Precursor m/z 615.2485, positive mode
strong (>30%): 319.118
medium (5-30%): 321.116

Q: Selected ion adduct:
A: [2M+Na]+
Q: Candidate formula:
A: C15H21ClN2O2
Q: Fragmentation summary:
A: 319.118 C15H21ClN2NaO2+
Q: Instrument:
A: Bruker timsTOF Pro 2
Q: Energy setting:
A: 20 eV
Q: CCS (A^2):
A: 244.6
